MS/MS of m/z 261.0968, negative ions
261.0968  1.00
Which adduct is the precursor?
[M-H]-
Neutral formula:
C10H13F3N4O
Instrument:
Orbitrap ID-X
CE:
NCE 20
